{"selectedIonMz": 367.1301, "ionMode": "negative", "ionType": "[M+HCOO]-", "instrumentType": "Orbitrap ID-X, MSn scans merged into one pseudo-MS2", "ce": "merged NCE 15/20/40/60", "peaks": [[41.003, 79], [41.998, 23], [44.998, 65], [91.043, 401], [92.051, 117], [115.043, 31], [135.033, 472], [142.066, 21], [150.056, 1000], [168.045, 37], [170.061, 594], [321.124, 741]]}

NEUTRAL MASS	322.1317
FORMULA	C19H18N2O3
FRAGMENTS	321.124 C19H17N2O3-, 170.061 C11H8NO-, 150.056 C8H8NO2-, 135.033 C7H5NO2-, 92.051 C6H6N-, 91.043 C6H5N-, 44.998 CHO2-, 41.003 C2HO-
NEUTRAL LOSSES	CH2O2 (formic acid from the adduct) to 321.124
DIAGNOSTIC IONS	41.998 = cyanate
SMILES	c1ccc(NC(=O)CCc2cccc3[nH]ccc23)cc1C(=O)OC
NAME	METHYL 3-[3-(1H-INDOL-4-YL)PROPANAMIDO]BENZOATE
